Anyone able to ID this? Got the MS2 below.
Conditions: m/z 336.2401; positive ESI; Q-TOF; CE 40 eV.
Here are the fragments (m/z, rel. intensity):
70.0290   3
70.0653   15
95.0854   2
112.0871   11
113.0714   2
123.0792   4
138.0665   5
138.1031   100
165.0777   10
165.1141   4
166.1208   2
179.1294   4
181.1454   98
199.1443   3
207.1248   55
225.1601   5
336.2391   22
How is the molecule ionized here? [M+H]+
What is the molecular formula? C17H29N5O2
Resolved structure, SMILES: CC1(C)COC(CNC(=O)N2CCn3c(C(C)C)nnc3C2C)C1
